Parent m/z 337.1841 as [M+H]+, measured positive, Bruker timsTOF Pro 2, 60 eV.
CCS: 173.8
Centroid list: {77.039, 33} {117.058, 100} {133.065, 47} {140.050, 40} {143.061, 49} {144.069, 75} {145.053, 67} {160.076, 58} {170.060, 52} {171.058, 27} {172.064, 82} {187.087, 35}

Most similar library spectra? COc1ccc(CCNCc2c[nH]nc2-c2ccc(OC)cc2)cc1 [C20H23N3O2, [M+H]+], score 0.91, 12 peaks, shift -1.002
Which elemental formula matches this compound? C17H22F2N4O
Assign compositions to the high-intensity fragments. 187.087 C11H11N2O+, 172.064 C10H8N2O+, 170.060 C11H8NO+, 143.061 C9H7N2+, 140.050 C10H6N+, 77.039 C6H5+
Annotated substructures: methoxy, tertiary amine, benzene ring, piperazine, pyrazole
Annotation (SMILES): COc1ccc(-c2n[nH]cc2CN2CCN(CC(F)F)CC2)cc1
